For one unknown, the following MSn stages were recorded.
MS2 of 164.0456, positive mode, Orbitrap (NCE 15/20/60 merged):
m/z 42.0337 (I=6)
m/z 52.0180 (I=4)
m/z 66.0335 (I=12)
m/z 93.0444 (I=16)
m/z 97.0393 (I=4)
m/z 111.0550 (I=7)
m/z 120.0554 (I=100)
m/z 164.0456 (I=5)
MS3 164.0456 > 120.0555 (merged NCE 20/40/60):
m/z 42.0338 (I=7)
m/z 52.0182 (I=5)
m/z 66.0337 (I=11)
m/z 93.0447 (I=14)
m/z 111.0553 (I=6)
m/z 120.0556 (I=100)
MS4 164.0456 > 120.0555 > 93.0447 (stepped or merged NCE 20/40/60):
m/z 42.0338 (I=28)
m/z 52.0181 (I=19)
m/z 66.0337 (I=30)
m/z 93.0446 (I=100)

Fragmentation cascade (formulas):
C7H6N3O2+ -(CO2)-> C6H6N3+ -(CHN)-> C5H5N2+
{"adduct": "[M+H]+", "formula": "C7H5N3O2", "name": "Imidazo[1,2-a]pyrazine-8-carboxylic acid", "smiles": "O=C(O)c1nccn2ccnc12"}
